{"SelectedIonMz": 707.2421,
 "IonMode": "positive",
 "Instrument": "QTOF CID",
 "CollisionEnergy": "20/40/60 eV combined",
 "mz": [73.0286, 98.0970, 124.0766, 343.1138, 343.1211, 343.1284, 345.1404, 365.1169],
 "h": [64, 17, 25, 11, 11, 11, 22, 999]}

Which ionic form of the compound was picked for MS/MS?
[2M+Na]+
Suggest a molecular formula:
C16H18N6OS
Unsaturation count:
11
Enter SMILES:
Cc1nc2cncc(N3CCN(C(=O)c4ccc(C)s4)CC3)n2n1
